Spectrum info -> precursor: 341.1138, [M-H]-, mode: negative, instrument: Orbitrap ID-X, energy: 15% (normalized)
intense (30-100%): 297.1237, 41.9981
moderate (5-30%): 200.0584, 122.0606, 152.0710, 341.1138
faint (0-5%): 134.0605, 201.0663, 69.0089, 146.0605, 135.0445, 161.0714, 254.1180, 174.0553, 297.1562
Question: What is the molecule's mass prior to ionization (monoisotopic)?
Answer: 342.1216
Question: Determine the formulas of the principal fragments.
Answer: 297.1237 C17H17N2O3-, 200.0584 C11H8N2O2-, 152.0710 C8H10NO2-, 122.0606 C7H8NO-, 41.9981 CNO-
Question: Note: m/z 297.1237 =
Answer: C17H17N2O3-
Question: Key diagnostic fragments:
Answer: 41.9981 = cyanate
Question: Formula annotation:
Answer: C18H18N2O5
Question: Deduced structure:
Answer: O=C(NC(C(=O)O)c1ccc2c(c1)CCO2)c1noc2c1CCCC2
Question: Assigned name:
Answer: 2-(2,3-dihydro-1-benzofuran-5-yl)-2-[(4,5,6,7-tetrahydro-1,2-benzoxazol-3-yl)formamido]acetic acid
